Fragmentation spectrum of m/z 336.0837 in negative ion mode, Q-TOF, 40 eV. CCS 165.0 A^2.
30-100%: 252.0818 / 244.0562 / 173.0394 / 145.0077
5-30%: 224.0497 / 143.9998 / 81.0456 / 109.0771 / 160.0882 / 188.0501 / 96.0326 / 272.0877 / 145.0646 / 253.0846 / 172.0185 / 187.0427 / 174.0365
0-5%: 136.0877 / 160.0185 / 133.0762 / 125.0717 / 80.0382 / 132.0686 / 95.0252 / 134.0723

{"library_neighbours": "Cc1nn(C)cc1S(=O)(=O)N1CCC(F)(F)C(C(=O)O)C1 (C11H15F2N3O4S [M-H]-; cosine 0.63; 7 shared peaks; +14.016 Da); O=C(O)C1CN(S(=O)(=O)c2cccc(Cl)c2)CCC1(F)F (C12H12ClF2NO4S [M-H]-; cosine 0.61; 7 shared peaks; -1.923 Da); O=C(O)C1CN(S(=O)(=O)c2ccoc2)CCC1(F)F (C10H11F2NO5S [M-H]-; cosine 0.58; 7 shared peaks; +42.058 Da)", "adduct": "[M-H]-", "candidate_formulas": "C12H17F2N3O4S (+0.6 ppm), C14H19Cl2F2N3 (-4.3 ppm), C11H20Cl2F3N3O (-7.6 ppm), C20H16FNOS (-8.0 ppm), C13H16N5O4P (-8.9 ppm); 85 CHNOPSFCl formulas within 10 ppm", "formula": "C12H17F2N3O4S", "fragments": "244.0562 C9H11FN3O2S-; 173.0394 C6H9N2O2S-; 145.0077 C4H5N2O2S-", "rdbe": "5", "smiles": "CCn1cc(S(=O)(=O)N2CCC(F)(F)C(C(=O)O)C2)nc1C"}
